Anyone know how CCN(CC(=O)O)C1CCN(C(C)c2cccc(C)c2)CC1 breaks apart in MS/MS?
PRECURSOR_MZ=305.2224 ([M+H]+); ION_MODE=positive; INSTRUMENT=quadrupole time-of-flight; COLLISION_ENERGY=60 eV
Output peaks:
(74.0153, 0.03), (77.0394, 0.11), (79.0548, 0.12), (84.0821, 0.07), (91.0545, 1.00), (93.0688, 0.04), (102.0476, 0.04), (103.0539, 0.17), (104.0565, 0.09), (104.0632, 0.21), (115.0492, 0.06), (115.0556, 0.05), (117.0706, 0.70), (119.0853, 0.71), (122.0721, 0.06), (156.0570, 0.04), (186.0369, 0.03)
Collision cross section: 169.7
